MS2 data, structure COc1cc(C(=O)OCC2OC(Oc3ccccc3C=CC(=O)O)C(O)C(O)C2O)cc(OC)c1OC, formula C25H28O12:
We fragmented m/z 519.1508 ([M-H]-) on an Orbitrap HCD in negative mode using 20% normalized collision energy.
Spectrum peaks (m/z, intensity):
Mz: 119.050 i: 11 / Mz: 163.040 i: 100 / Mz: 211.061 i: 2
